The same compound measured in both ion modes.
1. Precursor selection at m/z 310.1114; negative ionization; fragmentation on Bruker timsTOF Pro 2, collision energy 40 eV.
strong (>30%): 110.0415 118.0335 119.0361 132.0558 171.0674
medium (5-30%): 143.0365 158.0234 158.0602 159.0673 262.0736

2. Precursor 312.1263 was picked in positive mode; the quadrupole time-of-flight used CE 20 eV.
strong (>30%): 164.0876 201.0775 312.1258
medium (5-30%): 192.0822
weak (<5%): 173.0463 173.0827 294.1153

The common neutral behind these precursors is 311.1187 from 310.1114 as [M-H]-, 311.1190 from 312.1263 as [M+H]+.
Question: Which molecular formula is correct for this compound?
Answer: C16H14FN5O
Question: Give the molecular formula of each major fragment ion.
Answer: from the [M+H]+ precursor, 201.0775 C10H9N4O+, 192.0822 C11H11FNO+, 173.0827 C9H9N4+, 164.0876 C10H11FN+
Question: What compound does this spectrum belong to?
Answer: 5-{[1-(2-fluorophenyl)-2-oxopiperidin-3-yl]amino}pyrazine-2-carbonitrile
Question: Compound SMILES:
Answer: N#Cc1cnc(NC2CCCN(c3ccccc3F)C2=O)cn1
